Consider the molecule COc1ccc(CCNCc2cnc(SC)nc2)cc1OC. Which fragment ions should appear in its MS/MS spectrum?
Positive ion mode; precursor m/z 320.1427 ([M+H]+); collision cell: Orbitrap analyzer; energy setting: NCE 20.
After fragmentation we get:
139.032 100
141.048 7
165.091 7
230.118 4
291.117 3
303.117 18
320.143 4
